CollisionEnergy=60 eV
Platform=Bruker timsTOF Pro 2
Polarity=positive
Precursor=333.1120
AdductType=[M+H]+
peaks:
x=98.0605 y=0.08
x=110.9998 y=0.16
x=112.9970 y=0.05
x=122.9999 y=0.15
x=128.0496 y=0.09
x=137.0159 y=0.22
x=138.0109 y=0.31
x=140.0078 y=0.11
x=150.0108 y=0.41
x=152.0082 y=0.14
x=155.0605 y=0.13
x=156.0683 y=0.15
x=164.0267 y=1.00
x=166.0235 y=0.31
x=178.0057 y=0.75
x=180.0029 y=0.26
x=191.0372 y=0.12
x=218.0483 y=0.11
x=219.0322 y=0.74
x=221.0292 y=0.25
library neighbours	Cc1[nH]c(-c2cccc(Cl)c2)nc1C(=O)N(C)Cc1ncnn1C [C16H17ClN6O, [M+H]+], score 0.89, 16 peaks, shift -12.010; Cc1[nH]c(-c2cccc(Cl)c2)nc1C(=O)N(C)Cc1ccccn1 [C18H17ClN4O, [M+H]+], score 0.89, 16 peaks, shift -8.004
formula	C16H17ClN4O2
smiles	Cc1[nH]c(-c2cccc(Cl)c2)nc1C(=O)NC1CC(C(N)=O)C1
name	N-(3-carbamoylcyclobutyl)-2-(3-chlorophenyl)-5-methyl-1H-imidazole-4-carboxamide
